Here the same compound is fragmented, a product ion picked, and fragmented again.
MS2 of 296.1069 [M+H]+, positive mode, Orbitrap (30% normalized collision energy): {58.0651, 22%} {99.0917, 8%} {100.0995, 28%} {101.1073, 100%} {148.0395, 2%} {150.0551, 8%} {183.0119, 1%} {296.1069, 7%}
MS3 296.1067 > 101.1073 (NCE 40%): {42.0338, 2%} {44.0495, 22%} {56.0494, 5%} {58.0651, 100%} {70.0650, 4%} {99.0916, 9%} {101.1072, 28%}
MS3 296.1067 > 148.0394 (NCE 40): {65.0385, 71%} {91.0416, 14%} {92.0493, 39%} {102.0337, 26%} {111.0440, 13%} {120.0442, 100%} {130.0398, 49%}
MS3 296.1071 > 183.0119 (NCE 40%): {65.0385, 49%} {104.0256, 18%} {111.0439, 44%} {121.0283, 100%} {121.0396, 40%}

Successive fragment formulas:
C13H18N3O3S+ -(C8H5NO3S)-> C5H13N2+
1. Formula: C13H17N3O3S
2. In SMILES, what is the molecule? CN1CCN(S(=O)(=O)Cc2noc3ccccc23)CC1
